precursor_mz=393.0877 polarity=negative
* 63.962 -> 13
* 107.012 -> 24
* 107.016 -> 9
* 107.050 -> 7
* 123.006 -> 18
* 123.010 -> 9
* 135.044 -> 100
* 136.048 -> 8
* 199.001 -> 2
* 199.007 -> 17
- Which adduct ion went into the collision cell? [M-H]-
- Neutral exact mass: 394.0947
- Assigned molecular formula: C16H18N4O6S
- Assigned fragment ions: 199.007 C8H7O4S-; 135.044 C8H7O2-; 107.012 C6H3O2-
- Double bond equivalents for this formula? 10
- Molecular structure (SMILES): Cn1cnnc1C1CCCN1S(=O)(=O)c1cc2c(c(C(=O)O)c1)OCCO2
- Instrument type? Bruker timsTOF Pro 2
- Collision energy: 60 eV
- Collision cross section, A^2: 184.8
